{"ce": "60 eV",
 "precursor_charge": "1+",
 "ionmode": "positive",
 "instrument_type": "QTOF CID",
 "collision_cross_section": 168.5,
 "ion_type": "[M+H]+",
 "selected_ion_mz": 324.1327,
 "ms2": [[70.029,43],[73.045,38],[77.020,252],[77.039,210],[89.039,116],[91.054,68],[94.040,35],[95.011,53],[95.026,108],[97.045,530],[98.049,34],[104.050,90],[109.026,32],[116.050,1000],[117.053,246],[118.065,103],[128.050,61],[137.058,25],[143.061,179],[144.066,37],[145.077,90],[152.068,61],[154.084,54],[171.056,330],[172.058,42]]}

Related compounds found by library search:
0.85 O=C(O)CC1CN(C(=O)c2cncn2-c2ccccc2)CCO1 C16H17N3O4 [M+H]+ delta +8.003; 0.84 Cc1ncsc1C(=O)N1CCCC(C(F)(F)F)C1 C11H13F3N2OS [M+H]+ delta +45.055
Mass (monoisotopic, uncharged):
323.1245
Candidate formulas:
C11H14FN9O2 (-0.1 ppm), C16H16F3N3O (+2.7 ppm), C12H22ClF4NO2 (-6.5 ppm), C7H20ClF2N7O3 (-9.3 ppm); 43 CHNOPSFCl formulas within 10 ppm
Determine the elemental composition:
C16H16F3N3O
Elemental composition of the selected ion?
C16H17F3N3O+
Structure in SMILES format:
C(F)(F)(F)C1CCCN(C(=O)c2cncn2-c2ccccc2)C1
